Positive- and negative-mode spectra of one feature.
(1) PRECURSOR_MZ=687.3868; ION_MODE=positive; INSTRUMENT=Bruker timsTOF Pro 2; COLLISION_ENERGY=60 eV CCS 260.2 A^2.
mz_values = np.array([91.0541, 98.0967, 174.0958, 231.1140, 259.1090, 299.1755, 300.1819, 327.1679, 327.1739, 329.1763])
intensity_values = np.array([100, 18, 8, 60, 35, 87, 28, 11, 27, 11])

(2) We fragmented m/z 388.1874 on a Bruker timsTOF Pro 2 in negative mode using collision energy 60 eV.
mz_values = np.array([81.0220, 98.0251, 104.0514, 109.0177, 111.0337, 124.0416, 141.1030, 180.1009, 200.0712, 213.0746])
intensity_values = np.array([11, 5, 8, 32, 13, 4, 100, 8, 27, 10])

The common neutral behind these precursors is 343.1898 from 687.3868 as [2M+H]+; 343.1892 from 388.1874 as [M+HCOO]-.
FORMULA: C19H25N3O3
FRAGMENTS: from the [M+HCOO]- precursor, 141.1030 C7H13N2O-, 111.0337 C5H5NO2-, 109.0177 C5H3NO2-, 104.0514 C7H6N-, 81.0220 C4H3NO-
SMILES: NC(=O)CN(C(=O)C1CC(=O)N(Cc2ccccc2)C1)C1CCCC1
